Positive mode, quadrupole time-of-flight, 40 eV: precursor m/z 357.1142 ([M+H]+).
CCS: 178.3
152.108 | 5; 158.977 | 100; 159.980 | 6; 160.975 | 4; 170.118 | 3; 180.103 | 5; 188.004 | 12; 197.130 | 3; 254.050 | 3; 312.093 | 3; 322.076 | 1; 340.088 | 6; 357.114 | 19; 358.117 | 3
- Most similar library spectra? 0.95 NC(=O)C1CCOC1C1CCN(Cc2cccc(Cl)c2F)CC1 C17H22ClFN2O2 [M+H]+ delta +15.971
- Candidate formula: C17H22Cl2N2O2
- What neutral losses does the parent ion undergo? H3N (ammonia) to 340.088
- Structural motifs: amide, tertiary amine, benzene ring, piperidine, aryl chloride
- Annotation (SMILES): NC(=O)C1CCOC1C1CCN(Cc2c(Cl)cccc2Cl)CC1
